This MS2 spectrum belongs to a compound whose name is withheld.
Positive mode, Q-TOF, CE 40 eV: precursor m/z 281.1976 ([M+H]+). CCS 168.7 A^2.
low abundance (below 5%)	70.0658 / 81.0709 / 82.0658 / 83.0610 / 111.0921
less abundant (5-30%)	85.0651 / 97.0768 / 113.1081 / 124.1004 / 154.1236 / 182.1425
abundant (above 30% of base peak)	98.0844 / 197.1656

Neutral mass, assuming [M+H]+: 281.1976 - 1.0073 = 280.1903 Da.
6 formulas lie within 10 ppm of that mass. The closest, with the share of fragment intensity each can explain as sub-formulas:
C14H24N4O2 +1.4 ppm, 100%
C11H25FN4O3 -2.7 ppm, 55%
C9H25ClN8 +4.5 ppm, 52%
C12H29N2O3P -4.5 ppm, 55%
Result: C14H24N4O2 explains the most MS/MS signal at +1.4 ppm, RDBE 5.
Product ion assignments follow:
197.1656 C11H21N2O+, loss of C3H4N2O
182.1425 C10H18N2O+, loss of C4H7N2O
154.1236 C9H16NO+, loss of C5H9N3O
124.1004 C7H12N2+, loss of C7H13N2O2
113.1081 C6H13N2+, loss of C8H12N2O2
98.0844 C5H10N2+, loss of C9H15N2O2
97.0768 C5H9N2+, loss of C9H16N2O2
Pieces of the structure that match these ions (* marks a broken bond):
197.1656 *C1CN(CC2CCCCO2)CCN1C
182.1425 *C1CN(CC2CCCCO2)CCN1*
154.1236 *CCN(C*)CC1CCCCO1
113.1081 *CN1CCN(C)C(*)C1
Taken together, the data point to Cc1noc(C2CN(CC3CCCCO3)CCN2C)n1 (C14H24N4O2).
